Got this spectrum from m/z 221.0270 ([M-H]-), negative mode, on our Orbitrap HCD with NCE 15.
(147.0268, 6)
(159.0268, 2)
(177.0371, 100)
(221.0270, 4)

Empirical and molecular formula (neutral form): C11H10O3S. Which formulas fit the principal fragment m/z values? 177.0371 C10H9OS-, 147.0268 C9H7S-. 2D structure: COCc1c(C(=O)O)sc2ccccc12.
